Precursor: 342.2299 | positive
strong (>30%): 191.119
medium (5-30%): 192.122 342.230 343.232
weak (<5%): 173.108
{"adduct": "[M+H]+", "candidate_formulas": "C19H27N5O (+3.1 ppm), C13H29F2N5O3 (-3.6 ppm), C14H33FN3O3P (-5.1 ppm), C13H32ClN5O3 (+9.5 ppm); 16 CHNOPSFCl formulas within 10 ppm", "formula": "C19H27N5O", "rdbe": "9", "smiles": "C(=O)(c1cn(C)nc1C1CCCCC1)N1CCCC(n2cccn2)C1", "instrument": "Bruker timsTOF Pro 2", "collision_energy": "20 eV", "ccs": "183.9"}
